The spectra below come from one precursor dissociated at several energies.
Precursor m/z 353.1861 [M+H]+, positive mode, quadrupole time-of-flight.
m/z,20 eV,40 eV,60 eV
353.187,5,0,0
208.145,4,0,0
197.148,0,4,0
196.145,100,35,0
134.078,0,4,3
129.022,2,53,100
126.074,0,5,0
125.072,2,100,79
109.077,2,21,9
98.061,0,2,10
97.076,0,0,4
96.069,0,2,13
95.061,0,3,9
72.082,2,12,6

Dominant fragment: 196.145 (C10H18N3O+) at low energy, 129.022 (C5H6ClN2+) at high energy.
FRAGMENTS	196.145 C10H18N3O+; 129.022 C5H6ClN2+; 125.072 C6H9N2O+; 109.077 C6H9N2+; 96.069 C5H8N2+; 72.082 C4H10N+
FORMULA	C16H25ClN6O
SMILES	CCN1CCOC(CNCc2c(Cl)cnn2C)C1c1cnn(C)c1
